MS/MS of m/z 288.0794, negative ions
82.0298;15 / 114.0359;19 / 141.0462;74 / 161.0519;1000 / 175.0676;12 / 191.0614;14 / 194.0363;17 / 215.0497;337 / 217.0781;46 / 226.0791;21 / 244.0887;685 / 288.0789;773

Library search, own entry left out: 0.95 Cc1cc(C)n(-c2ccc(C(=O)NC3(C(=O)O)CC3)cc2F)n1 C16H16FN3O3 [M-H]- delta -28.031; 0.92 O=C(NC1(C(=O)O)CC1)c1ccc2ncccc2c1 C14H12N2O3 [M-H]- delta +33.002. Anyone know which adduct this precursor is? [M-H]-. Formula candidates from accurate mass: C7H18ClFN5O2P (-1.4 ppm), C14H12FN3O3 (+1.4 ppm), C13H17ClFNO3 (-4.9 ppm); 43 CHNOPSFCl formulas within 10 ppm. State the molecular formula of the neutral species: C14H12FN3O3. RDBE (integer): 10. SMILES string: O=C(NC1(C(=O)O)CC1)c1ccc(-n2cccn2)c(F)c1. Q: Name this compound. 1-[3-fluoro-4-(1H-pyrazol-1-yl)benzamido]cyclopropane-1-carboxylic acid. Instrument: Bruker timsTOF Pro 2. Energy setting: 20 eV. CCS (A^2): 169.8.
